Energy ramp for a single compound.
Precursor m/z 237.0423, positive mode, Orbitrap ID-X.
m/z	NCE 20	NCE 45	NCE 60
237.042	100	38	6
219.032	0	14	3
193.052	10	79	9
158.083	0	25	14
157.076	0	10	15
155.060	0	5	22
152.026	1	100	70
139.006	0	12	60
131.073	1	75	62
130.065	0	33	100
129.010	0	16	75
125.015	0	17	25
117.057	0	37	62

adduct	[M+H]+
formula	C11H9ClN2O2
smiles	Cc1c(C(=O)O)cnn1-c1cccc(Cl)c1
name	1-(3-chlorophenyl)-5-methyl-1H-pyrazole-4-carboxylic acid
